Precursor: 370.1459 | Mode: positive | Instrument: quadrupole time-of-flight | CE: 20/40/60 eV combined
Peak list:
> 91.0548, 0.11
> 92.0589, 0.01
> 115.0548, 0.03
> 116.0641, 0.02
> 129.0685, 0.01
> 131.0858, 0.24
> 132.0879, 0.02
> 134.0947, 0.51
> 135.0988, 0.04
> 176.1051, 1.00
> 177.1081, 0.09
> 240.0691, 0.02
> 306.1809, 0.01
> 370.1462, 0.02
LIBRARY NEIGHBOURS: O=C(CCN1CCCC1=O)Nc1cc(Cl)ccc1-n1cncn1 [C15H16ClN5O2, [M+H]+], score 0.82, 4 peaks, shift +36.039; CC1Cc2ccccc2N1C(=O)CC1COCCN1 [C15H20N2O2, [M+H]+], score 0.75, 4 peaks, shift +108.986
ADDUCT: [M+Na]+
FORMULA: C19H25NO3S
FRAGMENTS: 176.1051 C9H15NNaO+; 134.0947 C7H13NNa+; 131.0858 C10H11+
SMILES: O=C(CS(=O)(=O)C1CCCc2ccccc21)NC(C1CC1)C1CC1
